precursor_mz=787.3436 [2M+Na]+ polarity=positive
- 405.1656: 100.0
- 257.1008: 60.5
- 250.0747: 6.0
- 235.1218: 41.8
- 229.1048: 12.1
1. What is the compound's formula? C19H22N6O3
2. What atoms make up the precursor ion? C38H44N12NaO6+
3. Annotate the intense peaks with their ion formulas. 405.1656 C19H22N6NaO3+
4. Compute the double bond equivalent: 12
5. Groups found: amide, methoxy, benzene ring, piperidine
6. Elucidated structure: COc1ccc(-c2noc(CCC(=O)N3CCC(c4nnc[nH]4)CC3)n2)cc1
7. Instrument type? Bruker timsTOF Pro 2
8. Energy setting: stepped 20/40/60 eV
9. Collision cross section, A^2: 271.4
